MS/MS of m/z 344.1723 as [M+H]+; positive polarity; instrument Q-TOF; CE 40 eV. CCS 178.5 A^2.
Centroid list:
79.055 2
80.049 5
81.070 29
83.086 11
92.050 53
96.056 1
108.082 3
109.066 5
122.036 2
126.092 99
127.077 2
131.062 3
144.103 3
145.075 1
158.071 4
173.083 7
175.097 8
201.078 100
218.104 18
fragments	201.078 C10H9N4O+, 126.092 C7H12NO+, 92.050 C6H6N+
formula	C17H21N5O3
smiles	O=C(Nc1cnn(Cc2cccnc2)c1)NC1CCC(C(=O)O)CC1
